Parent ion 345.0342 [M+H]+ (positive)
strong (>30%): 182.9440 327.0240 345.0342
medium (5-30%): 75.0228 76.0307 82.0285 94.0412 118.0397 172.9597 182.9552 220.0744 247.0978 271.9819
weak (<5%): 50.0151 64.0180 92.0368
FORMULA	C15H13BrN4O
FRAGMENTS	327.0240 C15H12BrN4+; 220.0744 C13H8N4+; 182.9440 C7H4BrO+
GROUPS	amide, benzene ring, pyridine, aryl bromide
SMILES	CCc1nc2c(NC(=O)c3ccccc3Br)cccn2n1
NAME	2-BROMO-N-{2-ETHYL-[1,2,4]TRIAZOLO[1,5-A]PYRIDIN-8-YL}BENZAMIDE
INSTRUMENT	Orbitrap ID-X, MSn scans merged into one pseudo-MS2
COLLISION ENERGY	NCE 20/30/40/60 merged
